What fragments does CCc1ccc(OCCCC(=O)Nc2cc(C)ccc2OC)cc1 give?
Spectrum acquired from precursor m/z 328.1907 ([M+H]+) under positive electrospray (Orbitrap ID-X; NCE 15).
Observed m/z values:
strong (>30%): 138.0911 [C8H12NO+] 191.1065 [C12H15O2+] 206.1176 [C12H16NO2+] 328.1907 [C20H26NO3+]
medium (5-30%): 173.0961 [C12H13O+]
weak (<5%): 69.0333 [C4H5O+]
